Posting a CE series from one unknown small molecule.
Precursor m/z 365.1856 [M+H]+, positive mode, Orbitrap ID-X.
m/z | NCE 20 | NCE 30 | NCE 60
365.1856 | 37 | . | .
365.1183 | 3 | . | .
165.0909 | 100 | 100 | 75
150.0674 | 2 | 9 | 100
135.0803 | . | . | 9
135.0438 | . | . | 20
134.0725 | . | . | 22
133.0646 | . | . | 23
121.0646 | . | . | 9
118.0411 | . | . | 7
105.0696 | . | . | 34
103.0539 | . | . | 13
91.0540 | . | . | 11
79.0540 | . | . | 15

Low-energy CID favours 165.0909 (C10H13O2+), whereas high-energy CID favours 150.0674 (C9H10O2+).
1. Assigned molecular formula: C22H24N2O3
2. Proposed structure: COc1ccc(CCn2c(C)nc(=O)c(-c3ccccc3)c2C)cc1OC
